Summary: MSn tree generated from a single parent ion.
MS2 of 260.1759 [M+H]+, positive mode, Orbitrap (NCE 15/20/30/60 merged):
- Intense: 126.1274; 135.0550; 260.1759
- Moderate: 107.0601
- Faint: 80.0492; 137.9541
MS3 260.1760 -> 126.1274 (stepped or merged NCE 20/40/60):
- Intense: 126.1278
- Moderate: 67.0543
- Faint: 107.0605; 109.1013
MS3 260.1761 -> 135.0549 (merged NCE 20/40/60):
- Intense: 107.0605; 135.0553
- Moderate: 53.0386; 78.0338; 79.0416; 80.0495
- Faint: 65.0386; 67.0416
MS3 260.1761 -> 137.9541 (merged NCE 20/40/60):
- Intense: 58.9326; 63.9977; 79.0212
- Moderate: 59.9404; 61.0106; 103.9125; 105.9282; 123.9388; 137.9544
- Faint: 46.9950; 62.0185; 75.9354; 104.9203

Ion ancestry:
C15H22N3O+ -(C7H6N2O)-> C8H16N+
C15H22N3O+ -(C8H15N)-> C7H7N2O+
1. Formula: C15H21N3O
2. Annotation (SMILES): Cc1ccncc1NC(=O)N1CCC2(CCCC2)C1
